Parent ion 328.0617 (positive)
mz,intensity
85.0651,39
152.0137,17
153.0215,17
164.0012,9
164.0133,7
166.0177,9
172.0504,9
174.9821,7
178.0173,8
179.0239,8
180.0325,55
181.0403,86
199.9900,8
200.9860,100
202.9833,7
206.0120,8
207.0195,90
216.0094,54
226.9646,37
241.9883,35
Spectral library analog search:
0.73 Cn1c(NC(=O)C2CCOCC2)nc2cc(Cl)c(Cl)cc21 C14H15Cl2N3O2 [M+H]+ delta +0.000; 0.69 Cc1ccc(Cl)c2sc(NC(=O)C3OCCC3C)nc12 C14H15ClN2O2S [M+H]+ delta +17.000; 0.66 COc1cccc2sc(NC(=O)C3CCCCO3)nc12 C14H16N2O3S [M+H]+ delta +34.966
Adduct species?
[M+H]+
Candidate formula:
C14H15Cl2N3O2
Precursor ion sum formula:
C14H16Cl2N3O2+
Number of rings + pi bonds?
8
What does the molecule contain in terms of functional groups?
amide; benzene ring; imidazole; aryl chloride
Give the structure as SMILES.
CC1CCOC1C(=O)Nc1nc2cc(Cl)c(Cl)cc2n1C
Known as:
rac-(2R,3S)-N-(5,6-dichloro-1-methyl-1H-1,3-benzodiazol-2-yl)-3-methyloxolane-2-carboxamide
Instrument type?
Bruker timsTOF Pro 2
CE:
60 eV
Collision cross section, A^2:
174.5
